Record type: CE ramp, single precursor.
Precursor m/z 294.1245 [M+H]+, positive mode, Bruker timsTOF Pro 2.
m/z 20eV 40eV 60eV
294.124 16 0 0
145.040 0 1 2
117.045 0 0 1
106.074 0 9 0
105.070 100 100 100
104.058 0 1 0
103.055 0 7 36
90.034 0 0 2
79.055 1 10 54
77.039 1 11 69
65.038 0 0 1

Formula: C17H15N3O2
Smiles: Cc1cccc(CNC(=O)c2nc3ccccc3c(=O)[nH]2)c1
